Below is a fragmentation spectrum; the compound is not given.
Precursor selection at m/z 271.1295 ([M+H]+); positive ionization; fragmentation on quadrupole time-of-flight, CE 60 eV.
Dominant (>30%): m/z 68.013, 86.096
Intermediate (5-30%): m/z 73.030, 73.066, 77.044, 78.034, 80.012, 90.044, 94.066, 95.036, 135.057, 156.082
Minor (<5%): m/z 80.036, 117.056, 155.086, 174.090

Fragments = 86.096 C5H12N+; 78.034 C5H4N+; 73.066 C4H9O+; 73.030 C3H5O2+; 68.013 C3H2NO+
Formula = C12H18N2O5
Smiles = Cc1onc(CO)c1C(=O)NC(CC(C)C)C(=O)O
